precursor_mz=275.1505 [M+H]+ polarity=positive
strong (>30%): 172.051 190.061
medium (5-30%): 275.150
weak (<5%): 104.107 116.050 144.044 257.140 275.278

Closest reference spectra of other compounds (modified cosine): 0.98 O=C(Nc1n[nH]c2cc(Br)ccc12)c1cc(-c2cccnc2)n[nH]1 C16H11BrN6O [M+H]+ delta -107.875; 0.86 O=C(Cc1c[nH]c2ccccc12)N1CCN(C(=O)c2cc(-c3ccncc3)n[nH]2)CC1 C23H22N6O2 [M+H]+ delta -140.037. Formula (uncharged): C14H18N4O2. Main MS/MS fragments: 172.051 C9H6N3O+; 104.107 C5H14NO+. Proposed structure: CC(C)C(CO)NC(=O)c1cc(-c2ccncc2)n[nH]1. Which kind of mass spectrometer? Orbitrap ID-X. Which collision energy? 30% (normalized).
